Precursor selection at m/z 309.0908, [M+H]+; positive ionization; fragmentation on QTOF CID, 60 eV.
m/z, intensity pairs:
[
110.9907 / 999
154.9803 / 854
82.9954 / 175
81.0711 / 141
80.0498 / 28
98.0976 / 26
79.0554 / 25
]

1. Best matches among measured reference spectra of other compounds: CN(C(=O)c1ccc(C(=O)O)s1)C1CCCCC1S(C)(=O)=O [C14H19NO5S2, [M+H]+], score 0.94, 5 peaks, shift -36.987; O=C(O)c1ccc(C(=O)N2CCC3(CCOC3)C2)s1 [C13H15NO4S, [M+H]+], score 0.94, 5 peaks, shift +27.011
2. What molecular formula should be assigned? C14H16N2O4S
3. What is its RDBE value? 8
4. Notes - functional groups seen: carboxylic acid, amide, lactam, piperazine, thiophene
5. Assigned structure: OC(=O)c1ccc(C(=O)N2CC(=O)NC3CCCCC32)s1
